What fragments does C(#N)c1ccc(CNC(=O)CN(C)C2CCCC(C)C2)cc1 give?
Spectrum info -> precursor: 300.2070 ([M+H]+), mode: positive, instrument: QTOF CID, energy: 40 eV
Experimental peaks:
Mass  abundance  ion
204.1138  10  C11H14N3O+
173.0718  11  C10H9N2O+
145.0766  3  C9H9N2+
140.1440  58  C9H18N+
133.0766  19  C8H9N2+
131.0610  2  C8H7N2+
130.0667  4  C9H8N+
116.0501  100  C8H6N+
97.1018  83  C7H13+
89.0388  3  C7H5+
84.0816  5  C5H10N+
69.0706  11  C5H9+
